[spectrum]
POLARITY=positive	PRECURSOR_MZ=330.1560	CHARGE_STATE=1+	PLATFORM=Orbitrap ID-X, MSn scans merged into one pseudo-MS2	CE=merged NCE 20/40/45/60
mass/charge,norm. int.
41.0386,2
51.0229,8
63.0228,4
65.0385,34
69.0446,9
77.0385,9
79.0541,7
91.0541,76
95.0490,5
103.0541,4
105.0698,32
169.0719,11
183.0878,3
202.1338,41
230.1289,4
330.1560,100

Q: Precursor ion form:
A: [M+H]+
Q: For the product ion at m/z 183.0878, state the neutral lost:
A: C9H9NO
Q: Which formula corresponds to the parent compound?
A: C16H19N5O3
Q: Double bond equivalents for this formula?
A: 10
Q: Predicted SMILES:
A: COc1nc(OC)nc(N2CCN(Cc3ccccc3)C(=O)C2)n1
